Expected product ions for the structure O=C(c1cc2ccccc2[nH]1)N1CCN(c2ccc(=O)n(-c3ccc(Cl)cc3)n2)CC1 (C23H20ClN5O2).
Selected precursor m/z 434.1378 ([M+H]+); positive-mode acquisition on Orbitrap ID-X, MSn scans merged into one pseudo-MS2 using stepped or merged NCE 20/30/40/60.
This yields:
m/z 63.0228, 0.039 | 89.0384, 1.000 | 98.9995, 0.026 | 116.0493, 0.245 C8H6N+ | 126.0102, 0.044 | 144.0441, 0.751 C9H6NO+ | 291.1007, 0.142 C14H16ClN4O+ | 317.0797, 0.023 C15H14ClN4O2+ | 434.1376, 0.126 C23H21ClN5O2+.
